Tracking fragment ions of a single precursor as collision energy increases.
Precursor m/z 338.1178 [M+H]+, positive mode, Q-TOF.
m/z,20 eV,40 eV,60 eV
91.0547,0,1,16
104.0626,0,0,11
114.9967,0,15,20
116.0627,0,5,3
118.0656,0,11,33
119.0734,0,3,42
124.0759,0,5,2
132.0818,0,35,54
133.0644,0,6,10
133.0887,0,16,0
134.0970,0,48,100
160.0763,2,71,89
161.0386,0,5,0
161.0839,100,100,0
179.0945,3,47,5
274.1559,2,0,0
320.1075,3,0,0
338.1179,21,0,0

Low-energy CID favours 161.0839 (C10H11NO+), whereas high-energy CID favours 134.0970 (C9H12N+).
Fragment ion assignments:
179.0945 C10H13NO2+; 161.0839 C10H11NO+; 160.0763 C10H10NO+; 134.0970 C9H12N+; 133.0887 C9H11N+; 132.0818 C9H10N+; 119.0734 C8H9N+; 118.0656 C8H8N+
Formula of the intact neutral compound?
C15H19N3O4S
What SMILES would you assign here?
CCn1nccc1S(=O)(=O)N(C)c1cccc(CCC(=O)O)c1
